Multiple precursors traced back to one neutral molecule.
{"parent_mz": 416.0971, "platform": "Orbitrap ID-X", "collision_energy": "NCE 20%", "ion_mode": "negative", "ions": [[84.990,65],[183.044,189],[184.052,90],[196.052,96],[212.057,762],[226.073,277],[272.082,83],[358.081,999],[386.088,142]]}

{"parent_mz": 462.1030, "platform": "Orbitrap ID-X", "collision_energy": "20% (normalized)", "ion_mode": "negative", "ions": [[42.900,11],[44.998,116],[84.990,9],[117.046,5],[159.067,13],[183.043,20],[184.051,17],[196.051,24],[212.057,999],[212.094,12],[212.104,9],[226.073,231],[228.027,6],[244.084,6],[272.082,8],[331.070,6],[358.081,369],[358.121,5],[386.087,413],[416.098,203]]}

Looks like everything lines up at 417.1044 from 416.0971 as [M-H]-, 417.1048 from 462.1030 as [M+HCOO]- neutral.
Molecular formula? C19H14F3N5O3. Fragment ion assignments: from the [M+HCOO]- precursor, 416.098 C19H13F3N5O3-; 226.073 C11H8N5O-; 212.057 C10H6N5O-. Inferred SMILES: O=c1c2nnn(-c3ccccc3)c2ncn1CC(O)c1ccc(OC(F)(F)F)cc1.
